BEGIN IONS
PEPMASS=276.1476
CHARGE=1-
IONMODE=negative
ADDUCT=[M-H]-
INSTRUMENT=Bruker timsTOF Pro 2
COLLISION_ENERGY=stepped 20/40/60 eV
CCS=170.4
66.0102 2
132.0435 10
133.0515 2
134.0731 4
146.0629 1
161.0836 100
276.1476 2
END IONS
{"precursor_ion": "C13H18N5O2-", "fragments": "161.0836 C8H9N4-", "formula": "C13H19N5O2", "rdbe": "7", "smiles": "N(CCC)(CC(=O)O)c1cc(CCC)nc2ncnn12"}
